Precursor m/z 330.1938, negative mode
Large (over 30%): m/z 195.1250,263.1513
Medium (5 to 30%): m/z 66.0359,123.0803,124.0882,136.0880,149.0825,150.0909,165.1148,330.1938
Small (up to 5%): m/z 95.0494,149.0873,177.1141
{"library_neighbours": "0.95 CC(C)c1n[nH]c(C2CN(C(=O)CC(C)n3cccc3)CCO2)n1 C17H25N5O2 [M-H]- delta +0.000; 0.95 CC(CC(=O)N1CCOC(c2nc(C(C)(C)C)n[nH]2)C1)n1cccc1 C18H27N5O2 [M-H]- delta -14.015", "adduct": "[M-H]-", "formula": "C17H25N5O2", "fragments": "263.1513 C13H19N4O2-, 195.1250 C9H15N4O-, 165.1148 C8H13N4-", "smiles": "c1cccn1C(C)CC(=O)N1CCOC(c2nc(CCC)n[nH]2)C1", "instrument": "Bruker timsTOF Pro 2", "collision_energy": "stepped 20/40/60 eV", "ccs": "180.9"}
